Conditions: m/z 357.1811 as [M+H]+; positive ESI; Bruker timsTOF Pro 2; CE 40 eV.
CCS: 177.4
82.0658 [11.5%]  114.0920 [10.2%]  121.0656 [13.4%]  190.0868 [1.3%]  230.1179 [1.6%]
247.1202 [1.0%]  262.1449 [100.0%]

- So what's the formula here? C20H24N2O4
- Which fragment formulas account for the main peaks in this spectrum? 262.1449 C15H20NO3+, 121.0656 C8H9O+, 82.0658 C5H8N+
- Annotated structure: COc1cccc(CC(=O)N2CC(OC)CC2COc2cccnc2)c1
